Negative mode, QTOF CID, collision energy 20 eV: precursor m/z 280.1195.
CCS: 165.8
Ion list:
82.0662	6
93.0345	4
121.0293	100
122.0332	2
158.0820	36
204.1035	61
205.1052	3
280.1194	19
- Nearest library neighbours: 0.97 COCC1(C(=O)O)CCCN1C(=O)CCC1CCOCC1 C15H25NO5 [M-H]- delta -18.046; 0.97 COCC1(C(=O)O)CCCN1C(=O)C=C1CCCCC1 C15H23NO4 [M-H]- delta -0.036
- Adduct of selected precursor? [M-H]-
- What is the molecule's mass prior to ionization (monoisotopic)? 281.1263
- Based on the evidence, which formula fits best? C14H19NO5
- Deduce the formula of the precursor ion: C14H18NO5-
- Which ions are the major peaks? 204.1035 C12H14NO2-; 158.0820 C7H12NO3-; 121.0293 C7H5O2-; 93.0345 C6H5O-; 82.0662 C5H8N-
- Enter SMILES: COCC1(C(=O)O)CCCN1C(=O)CCc1ccco1
